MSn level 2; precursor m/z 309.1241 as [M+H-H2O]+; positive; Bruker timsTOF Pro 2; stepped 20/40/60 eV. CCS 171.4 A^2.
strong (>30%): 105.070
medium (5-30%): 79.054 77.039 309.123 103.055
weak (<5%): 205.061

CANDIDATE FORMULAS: C11H18N8O2S (+0.1 ppm), C18H18N2O4 (+2.2 ppm), C13H27ClN2OS2 (+6.3 ppm), C12H27N2O2PS2 (+6.8 ppm), C15H19F5O2 (-9.6 ppm); 55 CHNOPSFCl formulas within 10 ppm
FORMULA: C18H18N2O4
SMILES: Cc1ccc(Cn2cccc(NC(=O)C3CC3C(=O)O)c2=O)cc1
